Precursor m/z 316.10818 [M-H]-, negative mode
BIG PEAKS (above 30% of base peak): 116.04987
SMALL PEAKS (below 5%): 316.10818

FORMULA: C19H15N3O2
PRECURSOR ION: C19H14N3O2-
RDBE: 14
SMILES: O=C(NCc1ccc(-c2ccoc2)nc1)c1c[nH]c2ccccc12
INSTRUMENT: Orbitrap ID-X
COLLISION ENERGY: NCE 45
